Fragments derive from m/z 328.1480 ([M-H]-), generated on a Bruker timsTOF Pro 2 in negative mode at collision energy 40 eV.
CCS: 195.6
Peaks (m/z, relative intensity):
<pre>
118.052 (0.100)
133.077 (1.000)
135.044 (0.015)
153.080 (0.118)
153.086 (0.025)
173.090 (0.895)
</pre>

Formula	C15H21F2N3O3
Smiles	CC(C)Cn1cc(C(F)F)c(C(=O)N2CCCC(C(=O)O)C2)n1
